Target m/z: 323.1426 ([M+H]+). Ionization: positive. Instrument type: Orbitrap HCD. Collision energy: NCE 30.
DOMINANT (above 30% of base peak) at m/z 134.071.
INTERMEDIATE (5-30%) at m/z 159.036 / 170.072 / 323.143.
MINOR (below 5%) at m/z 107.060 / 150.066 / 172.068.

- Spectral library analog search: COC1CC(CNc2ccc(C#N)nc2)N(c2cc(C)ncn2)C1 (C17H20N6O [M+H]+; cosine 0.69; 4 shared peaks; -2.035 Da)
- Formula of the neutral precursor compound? C14H16F2N6O
- Precursor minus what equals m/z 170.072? C7H8FN3
- Propose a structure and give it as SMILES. CN(C(=O)c1cn(C)nc1C(F)F)C1CN(c2cnccn2)C1
